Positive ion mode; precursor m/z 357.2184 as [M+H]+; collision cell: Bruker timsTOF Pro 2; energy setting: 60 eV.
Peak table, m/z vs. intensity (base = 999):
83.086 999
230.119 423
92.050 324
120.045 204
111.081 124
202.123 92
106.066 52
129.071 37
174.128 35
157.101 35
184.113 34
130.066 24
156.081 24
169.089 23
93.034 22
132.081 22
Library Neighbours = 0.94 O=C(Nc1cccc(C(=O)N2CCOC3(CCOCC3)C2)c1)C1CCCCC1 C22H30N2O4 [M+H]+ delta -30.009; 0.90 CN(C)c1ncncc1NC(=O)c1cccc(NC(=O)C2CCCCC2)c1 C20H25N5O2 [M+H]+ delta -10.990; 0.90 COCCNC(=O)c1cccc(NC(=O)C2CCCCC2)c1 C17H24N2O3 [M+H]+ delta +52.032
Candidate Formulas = C21H28N2O3 (+3.2 ppm), C12H33N6O2PS (-3.4 ppm), C21H31ClF2 (+8.1 ppm), C15H33ClN2O5 (+9.3 ppm); 41 CHNOPSFCl formulas within 10 ppm
Formula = C21H28N2O3
Precursor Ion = C21H29N2O3+
Groups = amide, benzene ring, morpholine
Smiles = C1CCCC(C(=O)Nc2cccc(C(=O)N3CCOC4(CCC4)C3)c2)C1
